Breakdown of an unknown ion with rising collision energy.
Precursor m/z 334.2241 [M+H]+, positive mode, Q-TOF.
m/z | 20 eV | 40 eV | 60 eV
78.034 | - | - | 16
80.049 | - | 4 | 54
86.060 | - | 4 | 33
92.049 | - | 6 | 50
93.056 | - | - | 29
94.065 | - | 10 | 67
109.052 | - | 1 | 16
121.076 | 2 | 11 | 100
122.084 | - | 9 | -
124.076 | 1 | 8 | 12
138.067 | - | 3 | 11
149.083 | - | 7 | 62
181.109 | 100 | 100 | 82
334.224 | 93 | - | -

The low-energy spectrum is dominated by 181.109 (C8H13N4O+), the high-energy spectrum by 121.076 (C7H9N2+).
1. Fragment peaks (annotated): 181.109 C8H13N4O+; 149.083 C7H9N4+; 138.067 C6H8N3O+; 124.076 C7H10NO+; 121.076 C7H9N2+; 109.052 C4H5N4+; 94.065 C6H8N+; 93.056 C6H7N+
2. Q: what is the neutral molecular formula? C17H27N5O2
3. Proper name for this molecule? N-cyclopentyl-N-cyclopropyl-2-[(3S,4S)-3-methoxy-4-(1H-1,2,3-triazol-4-yl)pyrrolidin-1-yl]acetamide
4. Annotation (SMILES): COC1CN(CC(=O)N(C2CCCC2)C2CC2)CC1c1c[nH]nn1
